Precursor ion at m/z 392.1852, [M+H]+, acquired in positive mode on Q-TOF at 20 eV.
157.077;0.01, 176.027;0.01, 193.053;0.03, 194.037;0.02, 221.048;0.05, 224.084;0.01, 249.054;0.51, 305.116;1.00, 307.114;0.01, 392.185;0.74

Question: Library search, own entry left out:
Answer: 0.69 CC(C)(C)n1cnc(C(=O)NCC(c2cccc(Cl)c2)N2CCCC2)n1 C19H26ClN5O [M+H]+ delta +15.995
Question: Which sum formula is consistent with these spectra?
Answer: C19H26ClN5O2
Question: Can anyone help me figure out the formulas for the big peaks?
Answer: 305.116 C15H18ClN4O+; 249.054 C11H10ClN4O+; 221.048 C11H10ClN2O+
Question: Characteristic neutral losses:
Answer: C4H9NO (morpholine) to 305.116
Question: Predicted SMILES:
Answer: CC(C)(C)n1cc(C(=O)NCC(c2ccccc2Cl)N2CCOCC2)nn1
